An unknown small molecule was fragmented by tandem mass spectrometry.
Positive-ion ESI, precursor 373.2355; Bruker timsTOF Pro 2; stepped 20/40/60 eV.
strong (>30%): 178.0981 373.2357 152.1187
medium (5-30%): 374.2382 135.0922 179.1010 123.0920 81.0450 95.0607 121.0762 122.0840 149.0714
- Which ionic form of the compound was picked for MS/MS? [M+H]+
- exact_mass_neutral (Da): 372.2274
- Elemental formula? C19H28N6O2
- DBE: 9
- Functional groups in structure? urea, piperidine, imidazole
- Resolved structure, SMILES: c1(C2CCCN(C(=O)NC(C)c3nc(C4CCCCC4)no3)C2)ncc[nH]1
